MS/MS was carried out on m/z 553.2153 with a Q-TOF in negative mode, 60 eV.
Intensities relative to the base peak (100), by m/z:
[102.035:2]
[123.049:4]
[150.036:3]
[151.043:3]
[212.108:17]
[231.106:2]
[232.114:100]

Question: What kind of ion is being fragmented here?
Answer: [2M-H]-
Question: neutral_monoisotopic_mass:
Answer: 277.1114
Question: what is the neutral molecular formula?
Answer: C15H16FNO3
Question: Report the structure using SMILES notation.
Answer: O=C(O)Cc1ccc(NC(=O)C2CC=CCC2)cc1F
